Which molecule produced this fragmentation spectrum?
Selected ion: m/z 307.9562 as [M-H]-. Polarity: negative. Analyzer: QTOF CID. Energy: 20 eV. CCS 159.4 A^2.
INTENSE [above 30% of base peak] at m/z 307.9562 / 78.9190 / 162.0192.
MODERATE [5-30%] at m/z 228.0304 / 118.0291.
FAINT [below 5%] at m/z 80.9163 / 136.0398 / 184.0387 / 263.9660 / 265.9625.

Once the [M-H]- adduct is accounted for, M = 307.9562 + 1.0073 = 308.9635 Da.
The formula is C12H8BrNO4 (-0.6 ppm, RDBE 9).
Fragment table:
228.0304 C12H6NO4-, loss of hydrogen bromide (BrH)
162.0192 C8H4NO3-, loss of C4H3BrO
136.0398 C7H6NO2-, loss of C5HBrO2
118.0291 C7H4NO-, loss of C5H3BrO3
78.9190 Br-, loss of C12H7NO4; bromide
Substructure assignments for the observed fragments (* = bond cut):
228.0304 *c1ccc(C(=O)Nc2ccc(C(=O)O)cc2)o1
162.0192 *C(=O)Nc1ccc(C(=O)O)cc1
136.0398 *Nc1ccc(C(=O)O)cc1
Identity: 4-(5-bromofuran-2-amido)benzoic acid, C12H8BrNO4, structure Brc1ccc(C(=O)Nc2ccc(C(=O)O)cc2)o1.
